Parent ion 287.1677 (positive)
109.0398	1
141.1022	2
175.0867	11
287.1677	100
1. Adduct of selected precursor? [M+H]+
2. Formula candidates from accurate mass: C13H20F2N4O (-0.3 ppm), C15H26O3S (+0.6 ppm), C15H24ClFN2 (-2.7 ppm); 6 CHNOPSFCl formulas within 5 ppm
3. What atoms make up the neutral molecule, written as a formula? C13H20F2N4O
4. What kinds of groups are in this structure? alcohol, tertiary amine, piperazine, pyrimidine
5. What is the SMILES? CCc1cc(N2CCN(CC(F)(F)CO)CC2)ncn1
6. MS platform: Orbitrap ID-X
7. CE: NCE 20
